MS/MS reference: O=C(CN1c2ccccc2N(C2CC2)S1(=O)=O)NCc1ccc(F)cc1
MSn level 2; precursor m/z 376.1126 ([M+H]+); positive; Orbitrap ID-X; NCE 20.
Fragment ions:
109.0444 : 100.0, 133.0758 : 3.2, 159.0914 : 12.0, 241.1137 : 6.6, 267.1293 : 20.5,
284.1198 : 28.6, 312.1505 : 5.0
